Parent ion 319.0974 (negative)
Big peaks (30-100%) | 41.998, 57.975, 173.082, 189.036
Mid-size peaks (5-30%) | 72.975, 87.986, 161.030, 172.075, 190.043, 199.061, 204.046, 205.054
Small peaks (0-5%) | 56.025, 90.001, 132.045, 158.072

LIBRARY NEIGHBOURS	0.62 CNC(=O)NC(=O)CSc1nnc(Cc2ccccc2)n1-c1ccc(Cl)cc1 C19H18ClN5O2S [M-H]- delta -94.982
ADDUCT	[M-H]-
FORMULA	C13H16N6O2S
SMILES	CNC(=O)NC(=O)CSc1nnc(-c2ccc(C)cc2)n1N
INSTRUMENT	Orbitrap ID-X
COLLISION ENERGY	NCE 60%
